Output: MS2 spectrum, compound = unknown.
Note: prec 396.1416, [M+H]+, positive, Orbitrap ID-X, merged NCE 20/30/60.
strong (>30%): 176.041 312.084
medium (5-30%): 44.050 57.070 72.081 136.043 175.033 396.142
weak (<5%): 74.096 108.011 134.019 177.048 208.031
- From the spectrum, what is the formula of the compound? C18H25N3O3S2
- Which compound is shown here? FASN-IN-1
- Translate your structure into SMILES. CCC(C)C(=O)Nc1nc(-c2ccc(S(=O)(=O)N(CC)CC)cc2)cs1
